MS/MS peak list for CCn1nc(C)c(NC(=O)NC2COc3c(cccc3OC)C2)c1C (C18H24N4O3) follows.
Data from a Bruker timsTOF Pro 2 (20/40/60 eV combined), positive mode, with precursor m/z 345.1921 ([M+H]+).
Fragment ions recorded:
intense [>30%]: 166.0984 [C8H12N3O+], 345.1927 [C18H25N4O3+], 138.0668 [C6H8N3O+]
moderate [5-30%]: 163.0760 [C10H11O2+]
faint [<5%]: 137.0600 [C8H9O2+], 95.0608 [C5H7N2+], 103.0546 [C8H7+], 121.0401 [C6H5N2O+], 180.1027 [C10H14NO2+], 135.0809 [C9H11O+]
CCS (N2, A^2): 179.2
